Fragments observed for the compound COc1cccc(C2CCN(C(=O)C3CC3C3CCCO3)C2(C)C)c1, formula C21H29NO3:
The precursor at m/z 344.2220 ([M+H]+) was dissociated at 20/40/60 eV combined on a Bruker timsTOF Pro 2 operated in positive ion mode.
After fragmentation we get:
344.2223(100) C21H30NO3+
232.1339(10) C14H18NO2+
215.1077(7) C14H15O2+
206.1543(8) C13H20NO+
189.1280(37) C13H17O+
161.0958(7) C11H13O+
160.0882(8) C11H12O+
159.0808(7) C11H11O+
147.0808(25) C10H11O+
139.0758(32) C8H11O2+
132.0575(7) C9H8O+
121.0653(19) C8H9O+
91.0544(16) C7H7+
77.0388(8) C6H5+
71.0493(17) C4H7O+
Ion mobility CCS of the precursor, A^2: 189.2
